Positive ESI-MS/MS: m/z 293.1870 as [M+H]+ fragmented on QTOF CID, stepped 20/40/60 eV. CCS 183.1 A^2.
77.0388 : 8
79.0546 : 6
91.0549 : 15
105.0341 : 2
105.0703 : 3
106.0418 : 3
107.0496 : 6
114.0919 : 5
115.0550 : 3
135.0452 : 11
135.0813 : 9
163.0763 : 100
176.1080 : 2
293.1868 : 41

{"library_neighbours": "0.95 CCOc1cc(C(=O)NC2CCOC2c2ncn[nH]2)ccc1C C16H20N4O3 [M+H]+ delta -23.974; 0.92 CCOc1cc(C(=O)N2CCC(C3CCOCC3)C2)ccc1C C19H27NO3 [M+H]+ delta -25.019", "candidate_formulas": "C14H29O4P (-2.1 ppm), C16H24N2O3 (+3.5 ppm), C14H21FN6 (-5.0 ppm), C11H25ClN6O (+6.5 ppm), C10H25N6O2P (+7.1 ppm); 14 CHNOPSFCl formulas within 10 ppm", "formula": "C16H24N2O3", "smiles": "CCOc1cc(C(=O)NCC2CN(C)CCO2)ccc1C"}
